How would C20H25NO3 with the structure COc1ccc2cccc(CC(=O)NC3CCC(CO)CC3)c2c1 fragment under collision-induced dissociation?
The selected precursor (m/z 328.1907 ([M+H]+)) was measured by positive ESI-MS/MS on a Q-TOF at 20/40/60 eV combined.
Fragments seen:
M/Z	Relative
171.0814	100
328.1911	17
128.0626	14
130.1230	10
216.1023	9
95.0862	9
199.0759	6
156.0575	6
141.0704	2
CCS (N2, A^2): 183.5
